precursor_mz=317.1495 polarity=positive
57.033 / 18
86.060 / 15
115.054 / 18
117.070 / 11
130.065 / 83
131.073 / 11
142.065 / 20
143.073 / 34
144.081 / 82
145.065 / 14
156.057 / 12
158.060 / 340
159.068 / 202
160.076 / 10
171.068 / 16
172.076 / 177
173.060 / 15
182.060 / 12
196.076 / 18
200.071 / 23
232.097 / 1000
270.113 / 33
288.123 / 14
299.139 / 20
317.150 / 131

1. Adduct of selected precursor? [M+H]+
2. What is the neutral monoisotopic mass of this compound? 316.1423
3. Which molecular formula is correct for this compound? C17H20N2O4
4. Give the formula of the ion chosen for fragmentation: C17H21N2O4+
5. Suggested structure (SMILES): COC(=O)COc1ccc(NC(=O)C(C)CN)c2ccccc12
6. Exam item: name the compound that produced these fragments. methyl 2-{[4-(3-amino-2-methylpropanamido)naphthalen-1-yl]oxy}acetate
7. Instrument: Orbitrap ID-X
8. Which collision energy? merged NCE 15/20/60
